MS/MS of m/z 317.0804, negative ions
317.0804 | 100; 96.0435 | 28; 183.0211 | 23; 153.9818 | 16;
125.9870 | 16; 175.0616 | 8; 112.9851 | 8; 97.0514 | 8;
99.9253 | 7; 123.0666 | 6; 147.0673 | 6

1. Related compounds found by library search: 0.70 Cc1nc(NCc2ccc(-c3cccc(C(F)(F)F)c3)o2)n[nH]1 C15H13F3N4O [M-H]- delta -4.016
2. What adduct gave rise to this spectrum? [M-H]-
3. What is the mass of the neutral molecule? 318.0884
4. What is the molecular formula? C15H15ClN4O2
5. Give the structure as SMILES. COc1ccc(-c2ccc(CNc3n[nH]c(C)n3)o2)cc1Cl
6. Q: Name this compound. N-{[5-(3-chloro-4-methoxyphenyl)-2-furyl]methyl}-N-(5-methyl-1H-1,2,4-triazol-3-yl)amine
7. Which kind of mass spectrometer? Orbitrap ID-X
8. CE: stepped or merged NCE 20/30/60
